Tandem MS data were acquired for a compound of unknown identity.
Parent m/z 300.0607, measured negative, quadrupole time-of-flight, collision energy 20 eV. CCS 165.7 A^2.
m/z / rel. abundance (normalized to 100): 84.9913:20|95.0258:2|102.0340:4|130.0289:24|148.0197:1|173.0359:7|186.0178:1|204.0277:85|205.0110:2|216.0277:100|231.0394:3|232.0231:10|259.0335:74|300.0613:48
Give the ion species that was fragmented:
[M-H]-
Formula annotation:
C12H10F3N3O3
Any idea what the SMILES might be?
Cc1noc(CNC(=O)c2cccc(OC(F)(F)F)c2)n1
